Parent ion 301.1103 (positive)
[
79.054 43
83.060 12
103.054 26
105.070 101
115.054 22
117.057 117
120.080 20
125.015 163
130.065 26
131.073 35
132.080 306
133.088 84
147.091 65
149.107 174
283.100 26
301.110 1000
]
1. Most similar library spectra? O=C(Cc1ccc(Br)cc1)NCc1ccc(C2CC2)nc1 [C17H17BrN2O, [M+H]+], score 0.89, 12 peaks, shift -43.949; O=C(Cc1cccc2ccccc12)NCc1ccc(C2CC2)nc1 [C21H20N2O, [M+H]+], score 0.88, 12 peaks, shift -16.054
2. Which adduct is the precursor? [M+H]+
3. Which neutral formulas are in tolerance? C17H17ClN2O (+0.3 ppm), C10H16F4N4S (-0.5 ppm), C9H21ClN4O3S (+2.4 ppm), C14H18ClFN2O2 (-3.5 ppm), C11H21FO6S (-4.2 ppm); 19 CHNOPSFCl formulas within 5 ppm
4. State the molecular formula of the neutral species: C17H17ClN2O
5. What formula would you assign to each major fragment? 149.107 C9H13N2+, 132.080 C9H10N+, 125.015 C7H6Cl+
6. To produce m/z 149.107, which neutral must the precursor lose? C8H5ClO
7. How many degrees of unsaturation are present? 10
8. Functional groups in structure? amide; benzene ring; pyridine; aryl chloride
9. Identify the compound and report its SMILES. O=C(Cc1ccc(Cl)cc1)NCc1cncc(C2CC2)c1
10. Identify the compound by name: 2-(4-chlorophenyl)-N-[(5-cyclopropylpyridin-3-yl)methyl]acetamide
11. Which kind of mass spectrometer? Orbitrap ID-X
12. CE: merged NCE 20/45/60
